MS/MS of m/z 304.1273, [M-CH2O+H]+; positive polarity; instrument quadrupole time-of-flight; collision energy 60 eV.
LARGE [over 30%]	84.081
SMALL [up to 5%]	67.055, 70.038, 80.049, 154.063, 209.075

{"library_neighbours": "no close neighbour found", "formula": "C17H20FN3OS", "smiles": "Cc1cc(C)n(-c2ccc(C(=O)N3CCCSCC3)cc2F)n1"}
